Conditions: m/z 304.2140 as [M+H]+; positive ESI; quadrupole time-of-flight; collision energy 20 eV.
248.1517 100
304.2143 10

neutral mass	303.2059
formula	C16H25N5O
fragments	248.1517 C12H18N5O+
groups	piperidine; pyrazole; pyrimidine
smiles	CCC1CCCN(c2nc3c(cnn3C(C)(C)C)c(=O)[nH]2)C1
name	1-tert-butyl-6-(3-ethylpiperidin-1-yl)-1H,4H,5H-pyrazolo[3,4-d]pyrimidin-4-one
